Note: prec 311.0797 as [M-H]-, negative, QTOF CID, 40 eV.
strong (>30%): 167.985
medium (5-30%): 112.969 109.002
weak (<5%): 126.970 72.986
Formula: C10H15F3N4O2S
Smiles: CC(C)(O)C(C)(C)NC(=O)Nc1nnc(C(F)(F)F)s1
